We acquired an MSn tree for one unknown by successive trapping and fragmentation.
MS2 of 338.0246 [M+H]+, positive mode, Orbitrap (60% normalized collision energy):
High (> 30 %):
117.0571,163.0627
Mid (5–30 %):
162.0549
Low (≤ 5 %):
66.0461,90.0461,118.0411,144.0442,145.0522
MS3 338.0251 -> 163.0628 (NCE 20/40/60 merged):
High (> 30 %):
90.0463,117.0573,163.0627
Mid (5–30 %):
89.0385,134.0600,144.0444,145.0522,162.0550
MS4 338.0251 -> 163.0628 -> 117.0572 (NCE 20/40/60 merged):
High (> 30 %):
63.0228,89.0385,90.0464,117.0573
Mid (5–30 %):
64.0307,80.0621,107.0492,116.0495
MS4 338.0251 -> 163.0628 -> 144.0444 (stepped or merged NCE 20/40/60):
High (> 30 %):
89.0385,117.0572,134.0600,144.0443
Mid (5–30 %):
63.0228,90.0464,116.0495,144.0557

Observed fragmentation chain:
C15H13ClNO4S+ -(C6H4ClO2S)-> C9H9NO2+ -(CH2O2)-> C8H7N+
C15H13ClNO4S+ -(C6H4ClO2S)-> C9H9NO2+ -(H3O)-> C9H6NO+
1. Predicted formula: C15H12ClNO4S
2. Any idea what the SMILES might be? O=C(O)c1cccc2c1N(S(=O)(=O)c1ccccc1Cl)CC2
